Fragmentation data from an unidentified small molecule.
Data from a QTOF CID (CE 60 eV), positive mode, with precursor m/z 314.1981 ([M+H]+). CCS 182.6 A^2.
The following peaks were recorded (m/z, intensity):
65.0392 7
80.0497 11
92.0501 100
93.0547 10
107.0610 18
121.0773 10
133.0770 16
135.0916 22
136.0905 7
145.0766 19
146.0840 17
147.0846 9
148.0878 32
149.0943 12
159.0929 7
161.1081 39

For [M+H]+ the neutral molecule weighs 314.1981 - 1.0073 = 313.1908.
10 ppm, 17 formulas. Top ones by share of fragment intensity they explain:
C17H23N5O +1.8 ppm, 94%
C14H24FN5O2 -1.9 ppm, 90%
C15H28N3O2P -3.5 ppm, 90%
C14H27N5OS -9.0 ppm, 89%
C17H23N5O was retained as the molecular formula: +1.8 ppm, RDBE 9, best fragment agreement.
Annotated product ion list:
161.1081 C10H13N2+, loss of C7H11N3O
148.0878 C8H10N3+, loss of C9H14N2O
146.0840 C9H10N2+, loss of C8H14N3O
145.0766 C9H9N2+, loss of C8H15N3O
135.0916 C8H11N2+, loss of C9H13N3O
107.0610 C6H7N2+, loss of C11H17N3O
92.0501 C6H6N+, loss of C11H18N4O
Possible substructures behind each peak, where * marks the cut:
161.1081 *CCN(CC*)c1cc(C)ccn1
92.0501 *c1cc(C)ccn1
We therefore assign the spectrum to COCc1nc(C)cc(N2CCN(c3cc(C)ccn3)CC2)n1, a compound of formula C17H23N5O.
